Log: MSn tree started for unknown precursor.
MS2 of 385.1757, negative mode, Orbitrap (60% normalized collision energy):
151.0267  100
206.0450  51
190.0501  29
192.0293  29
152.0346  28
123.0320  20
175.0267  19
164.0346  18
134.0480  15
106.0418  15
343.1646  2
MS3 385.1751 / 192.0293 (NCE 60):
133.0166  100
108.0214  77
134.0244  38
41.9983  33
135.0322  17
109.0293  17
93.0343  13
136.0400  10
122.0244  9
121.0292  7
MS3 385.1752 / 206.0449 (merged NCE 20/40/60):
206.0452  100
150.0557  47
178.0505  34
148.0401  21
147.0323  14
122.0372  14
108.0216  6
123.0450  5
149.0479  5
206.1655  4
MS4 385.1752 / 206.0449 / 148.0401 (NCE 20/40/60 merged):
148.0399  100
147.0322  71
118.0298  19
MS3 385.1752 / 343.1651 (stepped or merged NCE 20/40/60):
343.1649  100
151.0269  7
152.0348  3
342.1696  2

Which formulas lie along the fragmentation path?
C21H25N2O5-, minus C12H19NO gives C9H6NO4-
C21H25N2O5-, minus C11H17NO gives C10H8NO4-, minus C2H2O2 gives C8H6NO2-
C21H25N2O5-, minus C2H2O gives C19H23N2O4-
Anyone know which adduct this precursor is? [M-H]-
Empirical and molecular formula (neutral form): C21H26N2O5
What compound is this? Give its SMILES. OC(CNC(C)(C)Cc1ccc(OC)cc1)c1cc(O)cc2c1OCC(=O)N2
Title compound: Olodaterol
